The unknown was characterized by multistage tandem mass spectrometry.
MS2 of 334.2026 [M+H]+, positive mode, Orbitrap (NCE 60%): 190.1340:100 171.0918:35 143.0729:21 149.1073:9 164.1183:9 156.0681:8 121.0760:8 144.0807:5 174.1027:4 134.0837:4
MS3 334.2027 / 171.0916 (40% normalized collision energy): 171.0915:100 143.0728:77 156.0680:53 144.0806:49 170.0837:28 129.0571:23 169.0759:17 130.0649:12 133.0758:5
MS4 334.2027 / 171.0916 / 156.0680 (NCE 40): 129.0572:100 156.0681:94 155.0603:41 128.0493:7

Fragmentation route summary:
C20H24N5+, minus C9H13N3 gives C11H11N2+, minus CH3 gives C10H8N2+
What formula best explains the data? C20H23N5
Library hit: 4-[4-(2,5,6-trimethylpyrimidin-4-yl)piperazin-1-yl]quinoline
SMILES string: Cc1nc(C)c(C)c(N2CCN(c3ccnc4ccccc34)CC2)n1
